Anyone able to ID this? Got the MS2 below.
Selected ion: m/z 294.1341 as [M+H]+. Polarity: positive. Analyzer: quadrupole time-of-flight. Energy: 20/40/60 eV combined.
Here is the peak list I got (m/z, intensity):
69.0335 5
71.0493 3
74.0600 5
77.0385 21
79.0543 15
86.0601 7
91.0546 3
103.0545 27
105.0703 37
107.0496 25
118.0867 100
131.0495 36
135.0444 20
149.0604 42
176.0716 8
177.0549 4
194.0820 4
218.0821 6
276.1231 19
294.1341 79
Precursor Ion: C15H20NO5+
Diagnostic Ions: 77.0385 = phenyl
Formula: C15H19NO5
Rdbe: 7
Smiles: O(C)C1COCC1NC(=O)CCc1ccc(C(=O)O)cc1
Name: rac-4-(2-{[(3R,4R)-4-methoxyoxolan-3-yl]carbamoyl}ethyl)benzoic acid
